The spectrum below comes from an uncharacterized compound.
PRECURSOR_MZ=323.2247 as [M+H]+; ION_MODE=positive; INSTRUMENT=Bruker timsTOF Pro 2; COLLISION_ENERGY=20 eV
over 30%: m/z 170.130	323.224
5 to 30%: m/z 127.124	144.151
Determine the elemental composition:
C17H27FN4O
Inferred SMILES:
CN1CCN(C)CC1CNC(=O)NCCc1ccc(F)cc1C
Assigned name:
3-[(1,4-dimethylpiperazin-2-yl)methyl]-1-[2-(4-fluoro-2-methylphenyl)ethyl]urea
